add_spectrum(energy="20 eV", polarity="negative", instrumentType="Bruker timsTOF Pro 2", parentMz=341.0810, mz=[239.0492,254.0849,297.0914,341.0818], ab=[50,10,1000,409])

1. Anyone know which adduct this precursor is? [M-H]-
2. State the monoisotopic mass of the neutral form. 342.0886
3. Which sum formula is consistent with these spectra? C14H18N2O6S
4. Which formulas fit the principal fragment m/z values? 297.0914 C13H17N2O4S-; 239.0492 C10H11N2O3S-
5. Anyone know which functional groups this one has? carboxylic acid, amide, sulfonamide, benzene ring, morpholine
6. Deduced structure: Cc1cc(C(N)=O)cc(S(=O)(=O)N2CCOCC2CC(=O)O)c1
